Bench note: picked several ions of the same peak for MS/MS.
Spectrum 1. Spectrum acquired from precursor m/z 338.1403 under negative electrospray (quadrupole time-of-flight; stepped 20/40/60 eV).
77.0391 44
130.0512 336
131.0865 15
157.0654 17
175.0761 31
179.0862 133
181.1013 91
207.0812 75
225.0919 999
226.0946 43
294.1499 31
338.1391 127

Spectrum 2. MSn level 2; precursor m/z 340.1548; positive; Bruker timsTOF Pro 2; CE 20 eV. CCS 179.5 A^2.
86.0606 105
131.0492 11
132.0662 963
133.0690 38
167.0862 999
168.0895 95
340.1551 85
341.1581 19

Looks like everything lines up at 339.1476 from 338.1403 as [M-H]-; 339.1475 from 340.1548 as [M+H]+ neutral.
{"formula": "C20H21NO4", "fragments": "from the [M-H]- precursor, 207.0812 C15H11O-; 181.1013 C14H13-; 179.0862 C14H11-; 130.0512 C5H8NO3-; 77.0391 C6H5-", "name": "4-(3,3-diphenylpropanoyl)morpholine-3-carboxylic acid", "smiles": "O=C(O)C1COCCN1C(=O)CC(c1ccccc1)c1ccccc1"}
